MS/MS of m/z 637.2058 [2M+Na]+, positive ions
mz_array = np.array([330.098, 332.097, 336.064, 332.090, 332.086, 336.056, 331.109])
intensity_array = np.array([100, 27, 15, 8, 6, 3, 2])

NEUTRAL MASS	307.1088
FORMULA	C15H18ClN3O2
FRAGMENTS	330.098 C15H18ClN3NaO2+
INSTRUMENT	Bruker timsTOF Pro 2
COLLISION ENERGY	20/40/60 eV combined
CCS	242.6
